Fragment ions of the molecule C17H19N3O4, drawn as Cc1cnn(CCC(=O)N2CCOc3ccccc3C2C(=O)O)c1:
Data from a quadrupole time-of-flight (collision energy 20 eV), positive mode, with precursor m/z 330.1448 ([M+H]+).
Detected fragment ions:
mz,intensity,formula
83.061,99,C4H7N2+
98.061,24,C5H8NO+
137.072,999,C7H9N2O+
148.076,169,C9H10NO+
202.087,392,C12H12NO2+
230.082,127,C13H12NO3+
248.093,138,C13H14NO4+
330.145,290,C17H20N3O4+
Ion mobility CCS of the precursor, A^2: 175.3
